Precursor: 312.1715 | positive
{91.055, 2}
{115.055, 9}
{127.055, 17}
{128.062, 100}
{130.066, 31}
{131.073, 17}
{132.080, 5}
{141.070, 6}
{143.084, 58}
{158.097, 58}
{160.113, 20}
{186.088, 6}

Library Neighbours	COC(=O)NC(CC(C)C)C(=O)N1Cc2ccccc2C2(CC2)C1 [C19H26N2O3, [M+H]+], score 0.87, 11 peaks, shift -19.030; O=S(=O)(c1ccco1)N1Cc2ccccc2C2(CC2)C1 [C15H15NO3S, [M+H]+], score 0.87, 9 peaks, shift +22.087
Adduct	[M+H]+
Candidate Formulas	C12H27Cl2N5 (-0.4 ppm), C16H26NO3P (-2.6 ppm), C18H21N3O2 (+2.7 ppm), C11H26FN5S2 (+9.2 ppm); 25 CHNOPSFCl formulas within 10 ppm
Formula	C18H21N3O2
Precursor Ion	C18H22N3O2+
Fragments	160.113 C11H14N+; 158.097 C11H12N+; 131.073 C9H9N+; 130.066 C9H8N+; 128.062 C10H8+
Diagnostic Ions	91.055 = benzyl/tropylium
Smiles	CCc1noc(C)c1NC(=O)N1Cc2ccccc2C2(CC2)C1
Instrument	Bruker timsTOF Pro 2
Collision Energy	40 eV
Ccs	178.0
